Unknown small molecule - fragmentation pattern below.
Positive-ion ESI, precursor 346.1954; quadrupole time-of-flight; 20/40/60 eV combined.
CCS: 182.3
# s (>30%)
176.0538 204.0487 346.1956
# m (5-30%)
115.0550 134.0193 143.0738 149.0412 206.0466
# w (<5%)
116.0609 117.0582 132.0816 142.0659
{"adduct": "[M+H]+", "formula": "C19H27N3OS", "smiles": "CCN1CCCC(CNC(=O)c2c(-n3cccc3)sc(C)c2C)C1", "name": "N-[(1-ethylpiperidin-3-yl)methyl]-4,5-dimethyl-2-(1H-pyrrol-1-yl)thiophene-3-carboxamide"}
